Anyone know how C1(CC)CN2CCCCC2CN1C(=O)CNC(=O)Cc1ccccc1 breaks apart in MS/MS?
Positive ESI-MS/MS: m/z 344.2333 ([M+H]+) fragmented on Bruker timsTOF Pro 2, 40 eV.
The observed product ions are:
169.170 100 C10H21N2+, 167.155 17 C10H19N2+, 91.055 11 C7H7+, 152.145 8 C10H18N+,
226.192 7 C12H24N3O+, 120.082 7 C8H10N+, 98.097 5 C6H12N+, 148.077 3 C9H10NO+
Collision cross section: 182.8
